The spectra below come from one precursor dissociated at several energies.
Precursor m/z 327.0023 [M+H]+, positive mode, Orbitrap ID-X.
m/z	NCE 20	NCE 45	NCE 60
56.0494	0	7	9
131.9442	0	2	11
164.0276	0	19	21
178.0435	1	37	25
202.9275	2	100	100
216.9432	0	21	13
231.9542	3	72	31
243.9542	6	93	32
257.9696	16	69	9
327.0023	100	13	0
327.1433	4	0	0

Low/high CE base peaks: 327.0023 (C10H12BrN6S+) / 202.9275 (C5H4BrN2S+).
Assigned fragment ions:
257.9696 C8H9BrN3S+, 243.9542 C7H7BrN3S+, 231.9542 C6H7BrN3S+, 216.9432 C6H6BrN2S+, 202.9275 C5H4BrN2S+, 178.0435 C8H8N3S+, 164.0276 C7H6N3S+
What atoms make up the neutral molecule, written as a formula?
C10H11BrN6S
Structure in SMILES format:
CSc1ncc(Br)c(N2CC(n3nccn3)C2)n1
